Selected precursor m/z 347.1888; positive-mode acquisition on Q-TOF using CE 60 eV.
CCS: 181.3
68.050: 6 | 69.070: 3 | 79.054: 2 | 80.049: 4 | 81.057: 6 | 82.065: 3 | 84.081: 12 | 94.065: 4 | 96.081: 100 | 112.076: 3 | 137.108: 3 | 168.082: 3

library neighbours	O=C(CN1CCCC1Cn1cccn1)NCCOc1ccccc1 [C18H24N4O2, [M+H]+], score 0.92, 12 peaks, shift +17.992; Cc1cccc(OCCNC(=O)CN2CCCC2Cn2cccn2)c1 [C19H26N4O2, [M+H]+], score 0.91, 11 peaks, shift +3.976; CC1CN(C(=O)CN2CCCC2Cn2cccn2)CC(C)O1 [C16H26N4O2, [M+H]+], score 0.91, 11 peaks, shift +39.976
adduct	[M+H]+
formula	C18H23FN4O2
fragments	96.081 C6H10N+, 84.081 C5H10N+, 68.050 C4H6N+
rdbe	9
smiles	O=C(CN1CCCC1Cn1cccn1)NCCOc1ccc(F)cc1
